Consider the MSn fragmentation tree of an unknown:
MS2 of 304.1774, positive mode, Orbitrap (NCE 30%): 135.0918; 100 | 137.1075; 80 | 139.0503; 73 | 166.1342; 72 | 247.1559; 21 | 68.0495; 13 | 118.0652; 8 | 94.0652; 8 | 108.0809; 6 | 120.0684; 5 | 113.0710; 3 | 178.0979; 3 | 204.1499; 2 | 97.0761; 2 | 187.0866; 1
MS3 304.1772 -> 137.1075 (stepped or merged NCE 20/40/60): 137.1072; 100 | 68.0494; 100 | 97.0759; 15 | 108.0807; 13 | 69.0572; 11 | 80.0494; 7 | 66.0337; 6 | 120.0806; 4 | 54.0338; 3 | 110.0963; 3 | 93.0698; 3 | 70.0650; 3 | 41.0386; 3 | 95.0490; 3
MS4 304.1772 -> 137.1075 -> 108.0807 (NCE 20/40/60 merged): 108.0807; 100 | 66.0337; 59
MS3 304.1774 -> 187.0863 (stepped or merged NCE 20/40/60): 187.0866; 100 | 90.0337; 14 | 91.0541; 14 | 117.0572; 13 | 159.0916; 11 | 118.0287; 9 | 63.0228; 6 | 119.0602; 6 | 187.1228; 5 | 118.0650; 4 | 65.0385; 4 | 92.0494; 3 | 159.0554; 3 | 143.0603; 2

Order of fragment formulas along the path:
C15H22N5O2+ -(C7H9N3O2)-> C8H13N2+ -(CH3N)-> C7H10N+
By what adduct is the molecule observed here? [M+H]+
So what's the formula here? C15H21N5O2
Compound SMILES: Cc1nc(NC(=O)N(C)Cc2cnc(C(C)C)nc2)oc1C
